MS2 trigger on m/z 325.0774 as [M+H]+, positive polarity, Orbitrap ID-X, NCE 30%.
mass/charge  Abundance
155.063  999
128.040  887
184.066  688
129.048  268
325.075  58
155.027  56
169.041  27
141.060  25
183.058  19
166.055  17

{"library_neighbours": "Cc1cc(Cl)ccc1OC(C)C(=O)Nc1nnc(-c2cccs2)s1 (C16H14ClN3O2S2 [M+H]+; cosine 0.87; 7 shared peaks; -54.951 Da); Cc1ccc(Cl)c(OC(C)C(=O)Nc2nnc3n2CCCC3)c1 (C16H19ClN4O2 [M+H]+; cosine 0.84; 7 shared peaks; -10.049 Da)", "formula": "C15H17ClN2O2S", "smiles": "Cc1cc(Cl)ccc1OC(C)C(=O)Nc1nc(C)c(C)s1"}
